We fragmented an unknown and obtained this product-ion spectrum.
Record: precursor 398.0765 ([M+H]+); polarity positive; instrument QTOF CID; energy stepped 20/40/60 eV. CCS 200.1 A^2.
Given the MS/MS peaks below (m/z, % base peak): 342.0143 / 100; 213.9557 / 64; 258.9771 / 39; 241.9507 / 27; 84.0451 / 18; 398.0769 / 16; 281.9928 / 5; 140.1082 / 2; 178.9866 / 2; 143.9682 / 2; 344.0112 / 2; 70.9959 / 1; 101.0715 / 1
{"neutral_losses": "C4H8 (butene) to 342.0143", "formula": "C17H20ClN3O2S2", "groups": "amide; lactam; thiophene; thiazole; aryl chloride", "smiles": "CC(C)(C)N1CC(NC(=O)Cc2csc(-c3ccc(Cl)s3)n2)CC1=O"}
